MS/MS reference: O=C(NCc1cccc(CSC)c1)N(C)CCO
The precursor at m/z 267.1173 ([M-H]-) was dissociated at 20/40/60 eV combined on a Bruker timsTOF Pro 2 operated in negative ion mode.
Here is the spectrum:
tall (>30%): [144.046 [C9H6NO-]]
medium (5-30%): [164.053 [C9H10NS-], 177.027 [C9H7NOS-], 192.048 [C10H10NOS-], 223.089 [C11H15N2OS-], 234.085 [C12H14N2OS-], 237.107 [C12H17N2OS-], 265.101, 267.119 [C13H19N2O2S-]]
short (<5%): [116.050 [C8H6N-], 118.067 [C8H8N-], 175.087 [C10H11N2O-]]
Collision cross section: 165.3
